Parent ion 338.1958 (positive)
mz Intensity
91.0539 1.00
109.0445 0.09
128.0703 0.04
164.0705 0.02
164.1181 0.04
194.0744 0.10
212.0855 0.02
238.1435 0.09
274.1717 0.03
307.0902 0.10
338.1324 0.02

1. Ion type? [M+H]+
2. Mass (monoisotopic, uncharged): 337.1889
3. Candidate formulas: C18H27NO5 (-1.2 ppm), C13H28ClN5O3 (+1.4 ppm), C12H28N5O4P (+1.9 ppm); 11 CHNOPSFCl formulas within 5 ppm
4. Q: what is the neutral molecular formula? C18H27NO5
5. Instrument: Orbitrap ID-X
6. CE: 30% (normalized)
